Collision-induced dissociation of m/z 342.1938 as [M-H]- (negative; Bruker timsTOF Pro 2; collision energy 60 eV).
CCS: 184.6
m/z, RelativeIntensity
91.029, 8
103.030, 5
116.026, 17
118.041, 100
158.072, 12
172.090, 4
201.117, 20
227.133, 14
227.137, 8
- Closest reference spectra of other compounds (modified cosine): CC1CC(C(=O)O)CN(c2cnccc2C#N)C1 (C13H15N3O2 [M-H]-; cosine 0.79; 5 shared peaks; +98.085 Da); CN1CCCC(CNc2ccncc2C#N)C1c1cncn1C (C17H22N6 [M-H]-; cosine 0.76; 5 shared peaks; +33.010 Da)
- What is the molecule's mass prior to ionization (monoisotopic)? 343.2008
- From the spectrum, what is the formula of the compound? C18H25N5O2
- Connectivity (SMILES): CC(C(=O)N1CCOCC1)N1CCC(CNc2ccc(C#N)cn2)C1
